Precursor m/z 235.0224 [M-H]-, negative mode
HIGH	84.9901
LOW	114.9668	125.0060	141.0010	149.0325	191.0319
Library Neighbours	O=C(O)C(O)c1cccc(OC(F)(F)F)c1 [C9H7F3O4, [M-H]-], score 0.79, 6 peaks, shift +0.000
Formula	C9H7F3O4
Precursor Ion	C9H6F3O4-
Smiles	COc1cccc(OC(F)(F)F)c1C(=O)O
Name	2-methoxy-6-(trifluoromethoxy)benzoic acid
Instrument	Orbitrap ID-X
Collision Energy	NCE 20
